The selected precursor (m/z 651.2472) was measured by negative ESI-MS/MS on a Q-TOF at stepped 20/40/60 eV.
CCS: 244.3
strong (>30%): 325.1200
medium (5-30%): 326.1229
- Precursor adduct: [2M-H]-
- What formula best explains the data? C18H18N2O4
